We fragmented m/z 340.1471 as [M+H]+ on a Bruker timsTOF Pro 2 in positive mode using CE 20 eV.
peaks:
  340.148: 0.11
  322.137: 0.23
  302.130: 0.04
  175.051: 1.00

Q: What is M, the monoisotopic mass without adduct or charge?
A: 339.1394
Q: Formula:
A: C16H19F2N3O3
Q: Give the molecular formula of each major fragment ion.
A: 322.137 C16H18F2N3O2+, 302.130 C16H17FN3O2+, 175.051 C9H7N2O2+
Q: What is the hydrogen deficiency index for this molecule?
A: 8
Q: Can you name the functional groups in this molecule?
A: amide; alcohol; methoxy; pyridine; pyrazole
Q: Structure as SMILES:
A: COc1cccn2ncc(C(=O)NCC3(O)CCC(F)(F)CC3)c12
